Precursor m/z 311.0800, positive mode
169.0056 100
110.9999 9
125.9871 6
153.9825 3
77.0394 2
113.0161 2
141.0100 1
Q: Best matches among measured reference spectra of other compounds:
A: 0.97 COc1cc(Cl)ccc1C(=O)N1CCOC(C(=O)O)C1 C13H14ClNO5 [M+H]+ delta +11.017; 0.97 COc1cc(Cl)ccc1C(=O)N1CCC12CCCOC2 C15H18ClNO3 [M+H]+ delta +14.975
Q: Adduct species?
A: [M+H]+
Q: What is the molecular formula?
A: C14H15ClN2O4
Q: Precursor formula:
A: C14H16ClN2O4+
Q: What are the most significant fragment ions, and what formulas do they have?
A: 169.0056 C8H6ClO2+, 125.9871 C6H3ClO+, 110.9999 C6H4Cl+
Q: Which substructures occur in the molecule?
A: amide; methoxy; carbamate; benzene ring; aryl chloride
Q: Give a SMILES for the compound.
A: COc1cc(Cl)ccc1C(=O)N1CC2(CN(C)C(=O)O2)C1
Q: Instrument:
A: Bruker timsTOF Pro 2
Q: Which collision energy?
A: 40 eV
Q: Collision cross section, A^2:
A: 173.3
